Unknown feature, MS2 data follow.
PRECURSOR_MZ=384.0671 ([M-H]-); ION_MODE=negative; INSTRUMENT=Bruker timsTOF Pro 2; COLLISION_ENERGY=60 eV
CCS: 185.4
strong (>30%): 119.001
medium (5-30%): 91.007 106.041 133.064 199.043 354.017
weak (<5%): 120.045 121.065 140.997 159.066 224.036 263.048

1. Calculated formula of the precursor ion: C17H19ClNO5S-
2. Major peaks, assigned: 199.043 C9H11O3S-; 133.064 C9H9O-; 121.065 C8H9O-
3. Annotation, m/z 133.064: C9H9O-
4. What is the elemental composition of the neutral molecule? C17H20ClNO5S
5. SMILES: CCc1ccc(OC)c(S(=O)(=O)Nc2cc(OC)c(Cl)cc2OC)c1
